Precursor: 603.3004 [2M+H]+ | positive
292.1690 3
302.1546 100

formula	C13H23N3O3S
rdbe	4
instrument	Bruker timsTOF Pro 2
collision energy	20 eV
ccs	246.3
